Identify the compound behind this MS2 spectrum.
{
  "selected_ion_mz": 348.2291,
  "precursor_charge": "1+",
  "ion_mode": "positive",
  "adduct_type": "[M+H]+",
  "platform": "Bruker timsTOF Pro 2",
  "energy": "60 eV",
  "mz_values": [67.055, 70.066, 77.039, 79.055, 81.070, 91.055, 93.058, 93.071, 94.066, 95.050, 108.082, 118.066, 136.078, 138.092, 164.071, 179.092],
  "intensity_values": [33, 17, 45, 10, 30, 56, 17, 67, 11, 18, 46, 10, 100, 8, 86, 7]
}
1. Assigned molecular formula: C19H29N3O3
2. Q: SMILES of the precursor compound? CC(C)c1cc(C(=O)N2CCCC(CC(C)(C)C(N)=O)C2)cc(O)n1
